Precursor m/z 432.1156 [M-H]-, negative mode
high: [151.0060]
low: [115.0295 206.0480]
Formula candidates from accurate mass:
C19H18ClF2N7O (-0.2 ppm), C22H19F4N3S (-1.6 ppm), C21H22Cl2FN5 (-1.7 ppm); 114 CHNOPSFCl formulas within 5 ppm
Provide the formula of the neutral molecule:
C19H18ClF2N7O
What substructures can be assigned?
tertiary amine; urea; benzene ring; piperazine; aryl fluoride; aryl chloride
Elucidated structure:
n1nnn(-c2ccc(Cl)cc2)c1CN1CCN(C(=O)Nc2c(F)cccc2F)CC1
MS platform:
Orbitrap ID-X
CE:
60% (normalized)
